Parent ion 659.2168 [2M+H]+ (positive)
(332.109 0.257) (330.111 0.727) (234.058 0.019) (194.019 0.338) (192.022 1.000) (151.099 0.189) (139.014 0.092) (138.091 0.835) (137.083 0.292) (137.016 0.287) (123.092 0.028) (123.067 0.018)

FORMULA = C16H16ClN5O
FRAGMENTS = 330.111 C16H17ClN5O+; 192.022 C10H7ClNO+; 151.099 C7H11N4+; 137.083 C6H9N4+
SMILES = Cc1nnc2n1CCN(Cc1ncc(-c3ccc(Cl)cc3)o1)C2
NAME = 5-(4-chlorophenyl)-2-({3-methyl-5H,6H,7H,8H-[1,2,4]triazolo[4,3-a]pyrazin-7-yl}methyl)-1,3-oxazole
INSTRUMENT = Bruker timsTOF Pro 2
COLLISION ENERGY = 60 eV
CCS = 238.0
